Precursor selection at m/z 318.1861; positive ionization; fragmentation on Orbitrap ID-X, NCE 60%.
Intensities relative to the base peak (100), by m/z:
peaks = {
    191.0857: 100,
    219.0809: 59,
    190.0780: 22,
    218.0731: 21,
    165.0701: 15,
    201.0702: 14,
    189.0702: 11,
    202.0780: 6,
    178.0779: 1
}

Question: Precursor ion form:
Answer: [M+H]+
Question: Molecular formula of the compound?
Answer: C22H23NO
Question: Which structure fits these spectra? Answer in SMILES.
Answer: O=C1C(=Cc2ccccc2)C(NC2CCCCC2)c2ccccc21
Question: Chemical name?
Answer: (E/Z)-BCI
